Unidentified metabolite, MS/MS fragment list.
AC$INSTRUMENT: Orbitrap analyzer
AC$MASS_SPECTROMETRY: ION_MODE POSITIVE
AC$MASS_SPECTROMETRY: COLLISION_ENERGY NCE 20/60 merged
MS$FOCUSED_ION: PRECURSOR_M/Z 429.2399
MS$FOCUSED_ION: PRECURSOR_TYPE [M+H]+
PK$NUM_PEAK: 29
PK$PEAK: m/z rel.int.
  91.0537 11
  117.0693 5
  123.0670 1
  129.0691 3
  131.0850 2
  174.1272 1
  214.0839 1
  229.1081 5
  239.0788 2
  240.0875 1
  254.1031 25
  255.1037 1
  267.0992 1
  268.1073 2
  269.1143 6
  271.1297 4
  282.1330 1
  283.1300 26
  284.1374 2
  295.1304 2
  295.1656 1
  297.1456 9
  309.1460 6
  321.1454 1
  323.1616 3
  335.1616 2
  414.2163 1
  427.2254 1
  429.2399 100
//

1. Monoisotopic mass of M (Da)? 428.2325
2. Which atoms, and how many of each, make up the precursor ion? C25H29N6O+
3. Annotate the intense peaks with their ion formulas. 297.1456 C15H17N6O+; 283.1300 C14H15N6O+; 269.1143 C13H13N6O+; 254.1031 C13H12N5O+; 91.0537 C7H7+
4. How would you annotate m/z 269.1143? C13H13N6O+
5. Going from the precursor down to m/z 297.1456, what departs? C10H12
6. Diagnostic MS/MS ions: 91.0537 = benzyl/tropylium
7. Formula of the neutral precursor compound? C25H28N6O
8. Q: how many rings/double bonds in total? 15
9. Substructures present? methoxy, aniline nitrogen, benzene ring, piperidine, pyrazole, pyrimidine
10. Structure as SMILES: COc1ccc(Nc2nc(N3CCC(Cc4ccccc4)CC3)nc3c2cnn3C)cc1
